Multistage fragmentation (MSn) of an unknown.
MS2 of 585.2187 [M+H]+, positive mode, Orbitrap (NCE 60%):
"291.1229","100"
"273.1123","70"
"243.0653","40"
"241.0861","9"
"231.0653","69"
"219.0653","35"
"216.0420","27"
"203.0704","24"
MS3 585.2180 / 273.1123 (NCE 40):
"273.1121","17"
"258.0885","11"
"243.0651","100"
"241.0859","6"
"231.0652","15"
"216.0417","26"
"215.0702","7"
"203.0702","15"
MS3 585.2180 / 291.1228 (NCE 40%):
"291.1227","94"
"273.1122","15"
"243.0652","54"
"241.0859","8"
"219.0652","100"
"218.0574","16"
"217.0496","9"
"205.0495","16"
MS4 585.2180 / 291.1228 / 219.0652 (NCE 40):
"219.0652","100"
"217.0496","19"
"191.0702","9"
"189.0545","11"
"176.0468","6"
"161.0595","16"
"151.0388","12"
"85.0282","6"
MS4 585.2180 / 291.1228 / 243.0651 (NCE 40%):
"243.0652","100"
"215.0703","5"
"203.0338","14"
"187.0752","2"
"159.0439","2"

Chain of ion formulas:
C27H37O14+, minus C11H20O10 gives C16H17O4+
C27H37O14+, minus C11H18O9 gives C16H19O5+, minus C4H8O gives C12H11O4+
C27H37O14+, minus C11H18O9 gives C16H19O5+, minus C2H8O gives C14H11O4+
formula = C27H36O14
smiles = COc1c2c(cc3oc(C)cc(=O)c13)OC(C(C)(C)OC1OC(COC3OCC(O)(CO)C3O)C(O)C(O)C1O)C2
